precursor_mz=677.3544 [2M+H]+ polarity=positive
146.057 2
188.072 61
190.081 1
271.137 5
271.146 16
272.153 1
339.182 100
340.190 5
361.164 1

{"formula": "C19H22N4O2", "fragments": "339.182 C19H23N4O2+, 271.146 C16H19N2O2+, 188.072 C11H10NO2+", "smiles": "CC(=O)N1CCc2cc(C(=O)N3CCCC3Cn3cccn3)ccc21", "instrument": "Bruker timsTOF Pro 2", "collision_energy": "stepped 20/40/60 eV", "ccs": "248.4"}
